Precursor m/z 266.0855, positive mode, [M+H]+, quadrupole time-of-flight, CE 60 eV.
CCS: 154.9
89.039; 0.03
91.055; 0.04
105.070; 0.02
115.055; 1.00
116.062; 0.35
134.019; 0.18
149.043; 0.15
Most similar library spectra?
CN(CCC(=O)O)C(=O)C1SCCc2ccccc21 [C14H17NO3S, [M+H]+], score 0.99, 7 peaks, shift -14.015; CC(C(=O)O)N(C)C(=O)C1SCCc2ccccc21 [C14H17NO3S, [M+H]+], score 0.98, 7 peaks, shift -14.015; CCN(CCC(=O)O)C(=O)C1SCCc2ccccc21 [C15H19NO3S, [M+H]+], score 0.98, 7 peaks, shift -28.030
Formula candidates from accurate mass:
C11H9F2N5O (+2.7 ppm), C13H15NO3S (+3.6 ppm), C9H15NO8 (-5.8 ppm), C8H16ClN5OS (+6.8 ppm), C6H15F3N3O3P (-7.9 ppm); 21 CHNOPSFCl formulas within 10 ppm
From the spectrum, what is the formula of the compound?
C13H15NO3S
Which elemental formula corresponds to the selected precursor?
C13H16NO3S+
Fragment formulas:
134.019 C8H6S+; 116.062 C9H8+; 115.055 C9H7+
Please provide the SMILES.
O=C(O)CCNC(=O)C1SCCc2ccccc21
